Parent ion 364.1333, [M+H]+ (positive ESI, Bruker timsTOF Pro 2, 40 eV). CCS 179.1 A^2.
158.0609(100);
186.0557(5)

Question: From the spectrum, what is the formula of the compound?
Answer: C17H21N3O4S
Question: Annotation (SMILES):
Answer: COc1ccc2nc(C(=O)N3CCC(NS(C)(=O)=O)CC3)ccc2c1
